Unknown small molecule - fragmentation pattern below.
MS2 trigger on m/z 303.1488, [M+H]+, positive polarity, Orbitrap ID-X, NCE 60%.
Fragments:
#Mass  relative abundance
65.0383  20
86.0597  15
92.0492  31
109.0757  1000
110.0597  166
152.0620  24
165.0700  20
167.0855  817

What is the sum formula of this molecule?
C20H18N2O
Assigned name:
2-[1,1'-biphenyl]-4-yl-N-(5-methyl-2-pyridinyl)acetamide
Which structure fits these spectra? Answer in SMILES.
c1cc(CC(=O)Nc2ccc(C)cn2)ccc1-c1ccccc1
